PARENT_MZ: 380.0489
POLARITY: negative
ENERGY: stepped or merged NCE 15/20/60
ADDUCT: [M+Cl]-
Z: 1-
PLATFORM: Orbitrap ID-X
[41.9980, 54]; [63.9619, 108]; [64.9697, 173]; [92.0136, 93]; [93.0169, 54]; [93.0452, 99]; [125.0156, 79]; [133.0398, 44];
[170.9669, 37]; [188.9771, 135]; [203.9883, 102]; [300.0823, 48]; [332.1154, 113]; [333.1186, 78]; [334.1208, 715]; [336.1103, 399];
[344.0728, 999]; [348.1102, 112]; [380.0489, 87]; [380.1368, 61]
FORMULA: C15H20ClNO4S
FRAGMENTS: 344.0728 C15H19ClNO4S-; 300.0823 C14H19ClNO2S-; 203.9883 C7H7ClNO2S-; 188.9771 C7H6ClO2S-; 170.9669 C7H4ClOS-; 125.0156 C7H6Cl-; 64.9697 HO2S-; 63.9619 O2S-
NEUTRAL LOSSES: ClH (hydrogen chloride) to 344.0728
RDBE: 6
SMILES: Cc1ccc(Cl)cc1S(=O)(=O)N1CCCC(CCC(=O)O)C1
